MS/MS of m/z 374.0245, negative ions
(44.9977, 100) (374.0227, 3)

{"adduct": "[M+HCOO]-", "formula": "C13H16BrNO4", "precursor_ion": "C14H17BrNO6-", "instrument": "Orbitrap ID-X", "collision_energy": "stepped or merged NCE 15/20/60"}
